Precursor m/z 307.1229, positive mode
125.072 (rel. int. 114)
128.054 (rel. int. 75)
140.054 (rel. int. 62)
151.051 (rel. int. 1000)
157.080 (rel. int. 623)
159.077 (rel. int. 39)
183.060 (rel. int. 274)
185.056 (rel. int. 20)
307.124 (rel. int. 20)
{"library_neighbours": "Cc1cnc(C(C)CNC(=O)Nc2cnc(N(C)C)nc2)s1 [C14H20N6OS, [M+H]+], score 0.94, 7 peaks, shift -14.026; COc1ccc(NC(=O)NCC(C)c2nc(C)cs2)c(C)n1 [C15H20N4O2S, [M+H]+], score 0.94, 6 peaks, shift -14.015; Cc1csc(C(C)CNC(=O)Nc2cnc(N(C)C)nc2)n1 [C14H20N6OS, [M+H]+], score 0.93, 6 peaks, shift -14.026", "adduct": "[M+H]+", "formula": "C14H18N4O2S", "precursor_ion": "C14H19N4O2S+", "fragments": "183.060 C8H11N2OS+, 157.080 C7H13N2S+, 151.051 C7H7N2O2+", "rdbe": "8", "smiles": "CCc1cnc(CCNC(=O)Nc2ccc(OC)nc2)s1", "instrument": "Bruker timsTOF Pro 2", "collision_energy": "20 eV", "ccs": "175.8"}
